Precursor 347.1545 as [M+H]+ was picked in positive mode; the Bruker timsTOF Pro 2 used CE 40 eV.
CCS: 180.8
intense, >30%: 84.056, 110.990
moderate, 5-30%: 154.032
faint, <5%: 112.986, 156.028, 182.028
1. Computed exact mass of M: 346.1463
2. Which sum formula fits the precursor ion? C17H23N4O2S+
3. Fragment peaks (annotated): 154.032 C7H8NOS+; 110.990 C5H3OS+; 84.056 C3H6N3+
4. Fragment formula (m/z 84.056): C3H6N3+
5. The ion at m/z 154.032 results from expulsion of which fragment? C10H15N3O
6. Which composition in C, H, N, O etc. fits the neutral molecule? C17H22N4O2S
7. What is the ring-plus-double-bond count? 9
8. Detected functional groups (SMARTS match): amide; thiophene; pyrazole
9. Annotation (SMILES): c1cnn(C2CCCCC2)c1NC(=O)C(C)NC(=O)c1cccs1
